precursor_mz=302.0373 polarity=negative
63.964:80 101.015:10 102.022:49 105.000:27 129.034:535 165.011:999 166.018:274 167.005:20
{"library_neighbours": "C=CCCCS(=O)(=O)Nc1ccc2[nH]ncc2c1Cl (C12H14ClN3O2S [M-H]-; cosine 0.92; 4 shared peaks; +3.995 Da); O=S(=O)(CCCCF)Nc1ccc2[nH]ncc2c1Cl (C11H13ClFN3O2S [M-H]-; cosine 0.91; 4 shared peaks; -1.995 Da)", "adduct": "[M-H]-", "candidate_formulas": "C11H14ClN3O3S (+0.5 ppm), C14H10ClF4N (+2.6 ppm), C12H7ClFN7 (+3.4 ppm), C7H16Cl2N5O2P (+8.9 ppm); 56 CHNOPSFCl formulas within 10 ppm", "formula": "C11H14ClN3O3S", "fragments": "166.018 C7H5ClN3-; 63.964 O2S-", "smiles": "COC(C)CS(=O)(=O)Nc1cc(Cl)cc2cn[nH]c12", "instrument": "Bruker timsTOF Pro 2", "collision_energy": "60 eV", "ccs": "161.9"}
